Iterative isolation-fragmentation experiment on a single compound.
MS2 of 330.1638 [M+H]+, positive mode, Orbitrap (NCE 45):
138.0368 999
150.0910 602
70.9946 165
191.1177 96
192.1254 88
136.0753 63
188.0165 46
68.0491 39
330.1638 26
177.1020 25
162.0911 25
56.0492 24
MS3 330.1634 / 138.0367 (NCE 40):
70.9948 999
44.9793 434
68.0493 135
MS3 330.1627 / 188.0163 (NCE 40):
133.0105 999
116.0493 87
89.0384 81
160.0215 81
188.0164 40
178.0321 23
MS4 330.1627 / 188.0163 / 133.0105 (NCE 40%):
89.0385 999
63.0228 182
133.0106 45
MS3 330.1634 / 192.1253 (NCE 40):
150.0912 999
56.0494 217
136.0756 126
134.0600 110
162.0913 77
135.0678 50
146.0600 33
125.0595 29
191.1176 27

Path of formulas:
C18H24N3OS+, minus C11H16N2O gives C7H8NS+
C18H24N3OS+, minus C7H8NS gives C11H16N2O+
{"formula": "C18H23N3OS", "smiles": "COc1cccc(N2CCN(Cc3csc(C4CC4)n3)CC2)c1"}
